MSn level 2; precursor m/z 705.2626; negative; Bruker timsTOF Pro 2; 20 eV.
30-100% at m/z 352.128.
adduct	[2M-H]-
formula	C17H18F3N3O2
fragments	352.128 C17H17F3N3O2-
